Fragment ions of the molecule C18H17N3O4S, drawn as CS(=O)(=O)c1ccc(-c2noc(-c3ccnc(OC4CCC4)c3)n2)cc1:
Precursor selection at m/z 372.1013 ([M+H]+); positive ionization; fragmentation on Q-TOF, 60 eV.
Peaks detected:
66.034 3 C4H4N+
76.019 3 C5H2N+
77.027 15 C5H3N+
94.029 18 C5H4NO+
95.037 100 C5H5NO+
119.024 3
122.024 17
223.017 4 C9H7N2O3S+
